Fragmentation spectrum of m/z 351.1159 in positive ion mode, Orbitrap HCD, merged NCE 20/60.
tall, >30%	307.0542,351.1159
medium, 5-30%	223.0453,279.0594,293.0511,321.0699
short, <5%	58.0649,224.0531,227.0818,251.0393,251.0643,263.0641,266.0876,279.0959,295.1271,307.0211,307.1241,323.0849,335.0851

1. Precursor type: [M+H]+
2. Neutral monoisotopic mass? 350.1089
3. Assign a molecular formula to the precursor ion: C20H19N2O2S+
4. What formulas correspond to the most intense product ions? 321.0699 C18H13N2O2S+; 307.0542 C17H11N2O2S+; 279.0594 C16H11N2OS+
5. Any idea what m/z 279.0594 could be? C16H11N2OS+
6. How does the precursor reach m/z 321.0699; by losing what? C2H6
7. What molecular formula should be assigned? C20H18N2O2S
8. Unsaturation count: 13
9. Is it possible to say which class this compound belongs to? Coumarins and derivatives
10. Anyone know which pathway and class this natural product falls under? Shikimates and Phenylpropanoids; Coumarins; Simple coumarins
11. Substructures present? aniline nitrogen, benzene ring, thiazole
12. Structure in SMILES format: CCN(CC)c1ccc2cc(-c3nc4ccccc4s3)c(=O)oc2c1
13. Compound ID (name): Coumarin 6
14. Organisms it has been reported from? Ferula fukanensis
